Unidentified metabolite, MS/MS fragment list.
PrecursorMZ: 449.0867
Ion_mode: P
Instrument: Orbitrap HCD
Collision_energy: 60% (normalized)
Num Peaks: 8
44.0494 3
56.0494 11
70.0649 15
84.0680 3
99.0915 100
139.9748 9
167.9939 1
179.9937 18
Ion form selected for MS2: [M+H]+
What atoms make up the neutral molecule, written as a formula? C20H21ClN4O2S2
Identify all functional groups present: methoxy; tertiary amine; urea; benzene ring; piperazine; thiophene; thiazole
Report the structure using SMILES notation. COc1ccc(Cl)cc1NC(=O)N1CCN(Cc2nc(-c3cccs3)cs2)CC1
